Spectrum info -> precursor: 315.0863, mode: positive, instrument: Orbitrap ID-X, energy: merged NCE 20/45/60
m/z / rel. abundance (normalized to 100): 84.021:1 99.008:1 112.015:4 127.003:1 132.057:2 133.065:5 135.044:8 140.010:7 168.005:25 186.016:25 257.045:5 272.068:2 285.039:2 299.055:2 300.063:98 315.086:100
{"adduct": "[M+H]+", "neutral_mass": "314.0790", "fragments": "300.063 C16H12O6+, 257.045 C14H9O5+, 135.044 C8H7O2+", "neutral_losses": "CH3 (a methyl radical) to 300.063", "formula": "C17H14O6", "class": "Phenylpropanoids and polyketides / Flavonoids", "np_class": "Shikimates and Phenylpropanoids / Flavonoids", "groups": "phenol; methoxy; benzene ring", "smiles": "COc1ccc(-c2cc(=O)c3c(O)c(OC)c(O)cc3o2)cc1", "name": "Pectolinarigenin"}
